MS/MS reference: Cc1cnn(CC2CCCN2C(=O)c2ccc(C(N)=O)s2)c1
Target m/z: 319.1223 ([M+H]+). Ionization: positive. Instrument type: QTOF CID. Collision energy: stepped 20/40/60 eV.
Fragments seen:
# High (>30%)
110.991 [C5H3OS+], 153.997 [C6H4NO2S+], 237.070 [C11H13N2O2S+]
# Mid (5-30%)
239.067, 319.123 [C15H19N4O2S+]
# Low (<5%)
82.995 [C4H3S+], 155.992
CCS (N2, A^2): 176.4
